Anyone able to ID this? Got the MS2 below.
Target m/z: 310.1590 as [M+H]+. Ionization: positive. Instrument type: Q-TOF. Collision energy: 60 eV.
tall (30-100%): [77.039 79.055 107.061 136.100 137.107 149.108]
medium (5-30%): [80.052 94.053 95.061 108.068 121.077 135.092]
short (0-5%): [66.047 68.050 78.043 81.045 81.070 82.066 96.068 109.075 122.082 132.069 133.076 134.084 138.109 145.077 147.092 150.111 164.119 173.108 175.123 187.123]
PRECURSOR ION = C15H24N3O2S+
FORMULA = C15H23N3O2S
RDBE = 6
GROUPS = sulfonamide, imidazole
NAME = N-(2-{5H,6H,7H,8H-imidazo[1,2-a]pyridin-2-yl}ethyl)-1-{spiro[2.2]pentan-1-yl}methanesulfonamide
SMILES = C1CCn2cc(CCNS(=O)(=O)CC3CC34CC4)nc2C1
